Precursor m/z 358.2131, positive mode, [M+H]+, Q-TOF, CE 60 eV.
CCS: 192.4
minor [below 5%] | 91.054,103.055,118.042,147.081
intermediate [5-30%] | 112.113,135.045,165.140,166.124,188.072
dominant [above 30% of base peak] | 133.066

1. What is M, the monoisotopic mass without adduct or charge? 357.2052
2. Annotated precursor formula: C20H28N3O3+
3. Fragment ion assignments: 188.072 C11H10NO2+, 166.124 C10H16NO+, 165.140 C10H17N2+, 133.066 C9H9O+, 112.113 C7H14N+
4. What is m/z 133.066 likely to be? C9H9O+
5. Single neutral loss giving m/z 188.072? C9H18N2O
6. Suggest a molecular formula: C20H27N3O3
7. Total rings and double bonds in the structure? 9
8. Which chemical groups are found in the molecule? amide, methoxy, primary amine, benzene ring, piperidine
9. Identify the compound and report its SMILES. COc1ccc(-c2cnc(CCC(=O)N3CCCC(C)C3CN)o2)cc1
